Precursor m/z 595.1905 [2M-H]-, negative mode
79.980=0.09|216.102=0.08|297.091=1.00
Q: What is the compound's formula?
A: C13H18N2O4S
Q: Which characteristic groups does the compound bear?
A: amide; sulfonamide; furan
Q: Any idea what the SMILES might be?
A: Cc1oc(S(N)(=O)=O)cc1C(=O)NCC1CC=CCC1
Q: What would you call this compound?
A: N-[(cyclohex-3-en-1-yl)methyl]-2-methyl-5-sulfamoylfuran-3-carboxamide
Q: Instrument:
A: Bruker timsTOF Pro 2
Q: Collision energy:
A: 20/40/60 eV combined
Q: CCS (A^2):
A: 230.1
